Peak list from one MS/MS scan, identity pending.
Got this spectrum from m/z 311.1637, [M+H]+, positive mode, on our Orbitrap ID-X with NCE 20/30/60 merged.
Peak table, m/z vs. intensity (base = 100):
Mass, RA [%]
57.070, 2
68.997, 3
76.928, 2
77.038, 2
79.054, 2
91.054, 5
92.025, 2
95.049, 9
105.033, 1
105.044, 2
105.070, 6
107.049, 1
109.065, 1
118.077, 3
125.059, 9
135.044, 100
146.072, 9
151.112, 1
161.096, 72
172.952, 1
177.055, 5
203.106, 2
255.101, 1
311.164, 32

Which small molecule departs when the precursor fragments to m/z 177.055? C10H14. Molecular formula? C20H22O3. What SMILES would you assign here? C(C)(C)(C)c1ccc(C(=O)CC(=O)c2ccc(OC)cc2)cc1. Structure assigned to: Avobenzone.
